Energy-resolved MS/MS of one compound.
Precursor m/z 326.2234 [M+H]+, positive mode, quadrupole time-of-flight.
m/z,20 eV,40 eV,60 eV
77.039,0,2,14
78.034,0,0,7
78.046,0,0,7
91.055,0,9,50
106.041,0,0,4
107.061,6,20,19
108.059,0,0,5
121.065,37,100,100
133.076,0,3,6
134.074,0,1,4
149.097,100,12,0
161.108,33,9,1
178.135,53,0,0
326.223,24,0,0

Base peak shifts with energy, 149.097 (C10H13O+) first, then 121.065 (C8H9O+) at the top of the ramp.
FRAGMENTS	178.135 C10H16N3+, 161.108 C10H13N2+, 149.097 C10H13O+, 121.065 C8H9O+, 107.061 C6H7N2+, 91.055 C7H7+, 77.039 C6H5+
FORMULA	C20H27N3O
SMILES	CCC(NC1CCN(c2ccccn2)CC1)c1cccc(OC)c1
